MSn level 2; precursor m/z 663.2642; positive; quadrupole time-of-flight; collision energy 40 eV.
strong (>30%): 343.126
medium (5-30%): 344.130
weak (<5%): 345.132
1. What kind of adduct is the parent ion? [2M+Na]+
2. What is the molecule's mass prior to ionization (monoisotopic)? 320.1372
3. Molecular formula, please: C16H20N2O5
4. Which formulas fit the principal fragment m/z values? 343.126 C16H20N2NaO5+
